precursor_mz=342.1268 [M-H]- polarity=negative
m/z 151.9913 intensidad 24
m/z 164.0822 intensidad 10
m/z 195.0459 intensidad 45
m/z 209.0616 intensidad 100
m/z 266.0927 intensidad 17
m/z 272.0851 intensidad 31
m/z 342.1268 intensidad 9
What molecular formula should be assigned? C18H21N3O2S. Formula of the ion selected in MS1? C18H20N3O2S-. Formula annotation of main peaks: 272.0851 C14H14N3OS-; 164.0822 C8H10N3O-; 151.9913 C5H2N3OS-. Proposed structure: Cc1ccc(C(=O)CSc2ccc(NC(=O)C(C)C)nn2)c(C)c1. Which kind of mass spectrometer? Orbitrap ID-X. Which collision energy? NCE 30.
